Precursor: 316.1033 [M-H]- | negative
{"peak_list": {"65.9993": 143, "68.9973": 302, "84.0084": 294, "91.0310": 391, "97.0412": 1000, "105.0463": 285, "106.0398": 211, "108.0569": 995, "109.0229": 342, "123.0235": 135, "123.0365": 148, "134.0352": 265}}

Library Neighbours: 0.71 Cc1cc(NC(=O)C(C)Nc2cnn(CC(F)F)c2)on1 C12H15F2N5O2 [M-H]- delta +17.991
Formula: C12H14F3N5O2
Fragments: 134.0352 C6H4N3O-; 108.0569 C5H6N3-; 106.0398 C5H4N3-; 105.0463 C6H5N2-; 97.0412 C4H5N2O-
Smiles: Cc1cc(NC(=O)C(C)Nc2cnn(CC(F)(F)F)c2)on1
Instrument: Bruker timsTOF Pro 2
Collision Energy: 60 eV
Ccs: 174.0
